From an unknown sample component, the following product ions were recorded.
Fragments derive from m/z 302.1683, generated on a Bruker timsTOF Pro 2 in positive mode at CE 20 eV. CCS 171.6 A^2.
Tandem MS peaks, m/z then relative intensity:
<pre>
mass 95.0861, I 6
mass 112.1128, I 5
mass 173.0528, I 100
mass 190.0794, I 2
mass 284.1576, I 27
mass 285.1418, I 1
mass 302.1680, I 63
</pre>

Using [M+H]+, the arithmetic 302.1683 - 1.0073 gives 301.1610 Da for M.
20 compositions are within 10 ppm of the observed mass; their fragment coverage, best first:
C9H19N9O3 -0.2 ppm, 100%
C14H21F2N3O2 +2.8 ppm, 100%
C17H20FN3O +6.6 ppm, 100%
Candidates C14H21F2N3O2 and C9H19N9O3 share identical fragment coverage; final call C14H21F2N3O2 (+2.8 ppm, RDBE 5).
Product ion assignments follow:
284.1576 C14H20F2N3O+, loss of water (H2O)
173.0528 C7H7F2N2O+, loss of C7H15NO
112.1128 C7H14N+, loss of C7H8F2N2O2
95.0861 C7H11+, loss of C7H11F2N3O2
Which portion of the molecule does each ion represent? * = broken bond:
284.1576 *C(CCC(*)(C)C)CNC(=O)c1cn(CC(F)F)nc1C
173.0528 *C(=O)c1cn(CC(F)F)nc1C
Record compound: 1-(2,2-difluoroethyl)-N-[(5,5-dimethyloxolan-2-yl)methyl]-3-methyl-1H-pyrazole-4-carboxamide [C14H21F2N3O2] Cc1nn(CC(F)F)cc1C(=O)NCC1CCC(C)(C)O1
Note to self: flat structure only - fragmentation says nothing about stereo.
